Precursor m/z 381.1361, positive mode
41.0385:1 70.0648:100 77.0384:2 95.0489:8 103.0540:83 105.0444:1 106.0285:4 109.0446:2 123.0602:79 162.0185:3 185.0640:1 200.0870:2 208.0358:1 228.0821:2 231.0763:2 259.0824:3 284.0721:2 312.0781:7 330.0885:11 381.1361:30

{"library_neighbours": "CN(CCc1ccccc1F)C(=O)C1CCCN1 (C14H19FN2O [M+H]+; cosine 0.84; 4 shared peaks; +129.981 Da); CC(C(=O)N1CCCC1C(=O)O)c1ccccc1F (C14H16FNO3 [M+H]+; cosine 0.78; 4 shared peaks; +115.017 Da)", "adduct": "[M+H]+", "neutral_mass": "380.1285", "formula": "C20H17FN4O3", "rdbe": "14", "name": "Tulrampator", "smiles": "O=C1c2cc3nnn(CCc4cccc(F)c4)c(=O)c3cc2OCN1C1CC1", "instrument": "Orbitrap ID-X", "collision_energy": "merged NCE 20/30/60"}
